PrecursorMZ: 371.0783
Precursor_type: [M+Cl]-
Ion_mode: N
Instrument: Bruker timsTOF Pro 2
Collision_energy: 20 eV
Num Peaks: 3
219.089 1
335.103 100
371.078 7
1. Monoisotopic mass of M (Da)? 336.1102
2. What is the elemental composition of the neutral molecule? C14H17ClN6O2
3. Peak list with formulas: 335.103 C14H16ClN6O2-
4. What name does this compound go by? 2-(4-chloro-1H-pyrazol-1-yl)-N-[(3S,4S)-3-[(pyrimidin-4-yl)amino]oxan-4-yl]acetamide
5. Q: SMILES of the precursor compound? O=C(Cn1cc(Cl)cn1)NC1CCOCC1Nc1ccncn1
